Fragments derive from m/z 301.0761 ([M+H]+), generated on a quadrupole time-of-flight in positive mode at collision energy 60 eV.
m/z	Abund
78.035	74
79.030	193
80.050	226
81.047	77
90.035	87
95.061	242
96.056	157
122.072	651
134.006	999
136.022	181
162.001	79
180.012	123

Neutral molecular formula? C14H12N4O2S. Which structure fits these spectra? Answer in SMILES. c12ccsc1cc(C(=O)OCCNc1ncccn1)cn2.
